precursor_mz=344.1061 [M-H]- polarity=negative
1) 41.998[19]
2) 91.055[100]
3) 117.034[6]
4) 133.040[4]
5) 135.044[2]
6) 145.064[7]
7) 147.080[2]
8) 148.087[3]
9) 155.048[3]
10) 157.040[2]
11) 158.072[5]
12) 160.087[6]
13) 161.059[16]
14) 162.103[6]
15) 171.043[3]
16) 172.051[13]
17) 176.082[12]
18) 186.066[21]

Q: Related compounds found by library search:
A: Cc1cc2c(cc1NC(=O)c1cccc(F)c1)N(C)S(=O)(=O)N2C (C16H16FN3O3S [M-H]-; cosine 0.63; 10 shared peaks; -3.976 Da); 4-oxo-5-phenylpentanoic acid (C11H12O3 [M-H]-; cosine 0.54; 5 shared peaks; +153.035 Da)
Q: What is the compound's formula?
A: C17H19N3O3S
Q: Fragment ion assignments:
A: 160.087 C9H10N3-; 91.055 C7H7-; 41.998 CNO-
Q: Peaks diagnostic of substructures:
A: 41.998 = cyanate
Q: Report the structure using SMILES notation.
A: c1ccccc1CC(=O)Nc1cc2c(cc1C)N(C)S(=O)(=O)N2C
Q: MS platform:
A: Orbitrap ID-X
Q: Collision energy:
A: NCE 60%
